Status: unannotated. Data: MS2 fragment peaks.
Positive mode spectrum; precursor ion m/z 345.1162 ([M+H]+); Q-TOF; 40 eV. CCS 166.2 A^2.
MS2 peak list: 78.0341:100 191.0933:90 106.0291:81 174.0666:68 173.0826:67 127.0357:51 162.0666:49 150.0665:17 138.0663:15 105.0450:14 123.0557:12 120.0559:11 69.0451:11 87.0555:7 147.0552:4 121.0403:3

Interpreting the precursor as [M+H]+ gives M = 345.1162 - 1.0073, i.e. 344.1089 Da.
formula_candidates=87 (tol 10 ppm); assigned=C17H14F2N4O2; error=+1.3 ppm; rdbe=12
Peak-by-peak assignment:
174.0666 C9H8N3O+, loss of C8H7F2NO
173.0826 C9H9N4+, loss of C8H6F2O2
162.0666 C8H8N3O+, loss of C9H7F2NO
138.0663 C6H8N3O+, loss of C11H7F2NO
127.0357 C7H5F2+, loss of C10H10N4O2
120.0559 C6H6N3+, loss of C11H9F2NO2
78.0341 C5H4N+, loss of C12H11F2N3O2
The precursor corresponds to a C17H14F2N4O2 species with structure c1c(F)ccc(F)c1CC(=O)NCCc1noc(-c2ccccn2)n1.
